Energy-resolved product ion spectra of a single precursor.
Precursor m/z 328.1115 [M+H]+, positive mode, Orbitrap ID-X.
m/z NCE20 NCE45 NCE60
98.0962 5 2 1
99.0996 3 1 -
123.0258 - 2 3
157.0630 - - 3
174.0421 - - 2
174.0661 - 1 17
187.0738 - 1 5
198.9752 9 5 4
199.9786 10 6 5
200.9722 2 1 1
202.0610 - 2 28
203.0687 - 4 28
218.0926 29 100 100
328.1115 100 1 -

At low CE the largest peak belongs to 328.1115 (C17H18N3O2S+); by high CE, 218.0926 (C11H12N3O2+) is largest.
1. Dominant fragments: 218.0926 C11H12N3O2+, 203.0687 C10H9N3O2+, 202.0610 C10H8N3O2+, 174.0661 C9H8N3O+
2. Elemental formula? C17H17N3O2S
3. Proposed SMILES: C1CN(c2ncnc3cc(OC)c(OC)cc23)Cc2ccsc21
